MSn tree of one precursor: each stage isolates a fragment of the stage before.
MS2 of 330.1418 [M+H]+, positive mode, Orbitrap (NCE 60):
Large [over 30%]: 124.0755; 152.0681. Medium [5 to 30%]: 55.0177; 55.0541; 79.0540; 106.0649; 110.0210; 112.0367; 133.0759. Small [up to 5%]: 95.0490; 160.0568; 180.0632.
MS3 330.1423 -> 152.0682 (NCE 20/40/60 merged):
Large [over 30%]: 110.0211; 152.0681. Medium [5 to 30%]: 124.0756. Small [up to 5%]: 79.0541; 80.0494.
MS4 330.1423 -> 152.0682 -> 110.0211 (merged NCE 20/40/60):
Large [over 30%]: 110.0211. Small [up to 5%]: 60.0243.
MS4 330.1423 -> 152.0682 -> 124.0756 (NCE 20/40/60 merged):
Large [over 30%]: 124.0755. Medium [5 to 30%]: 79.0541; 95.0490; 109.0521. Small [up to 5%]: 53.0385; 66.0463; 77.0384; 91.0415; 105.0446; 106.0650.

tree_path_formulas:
C15H19F3N3O2+ -(C9H10N2O2)-> C6H9F3N+ -(C3H6)-> C3H3F3N+
{"formula": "C15H18F3N3O2", "smiles": "CCc1ccnc(C(=O)NC2CCCN(CC(F)(F)F)C2=O)c1"}
